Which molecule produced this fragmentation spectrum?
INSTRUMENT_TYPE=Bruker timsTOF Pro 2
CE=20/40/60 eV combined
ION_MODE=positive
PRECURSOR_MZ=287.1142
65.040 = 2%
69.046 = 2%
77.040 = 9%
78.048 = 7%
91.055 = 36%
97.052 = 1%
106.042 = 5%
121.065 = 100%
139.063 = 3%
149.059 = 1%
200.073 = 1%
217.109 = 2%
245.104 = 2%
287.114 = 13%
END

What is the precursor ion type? [M+H]+. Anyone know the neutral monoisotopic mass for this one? 286.1066. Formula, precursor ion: C14H15N4O3+. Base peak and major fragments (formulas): 121.065 C8H9O+, 91.055 C7H7+, 78.048 C6H6+, 77.040 C6H5+. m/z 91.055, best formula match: C7H7+. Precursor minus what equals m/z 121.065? C6H6N4O2. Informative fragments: 91.055 = benzyl/tropylium, 77.040 = phenyl. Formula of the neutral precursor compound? C14H14N4O3. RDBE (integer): 10. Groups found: methoxy; benzene ring. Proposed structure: COc1cccc(Cc2nc(Cc3noc(C)n3)no2)c1. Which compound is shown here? 5-[(3-methoxyphenyl)methyl]-3-[(5-methyl-1,2,4-oxadiazol-3-yl)methyl]-1,2,4-oxadiazole.
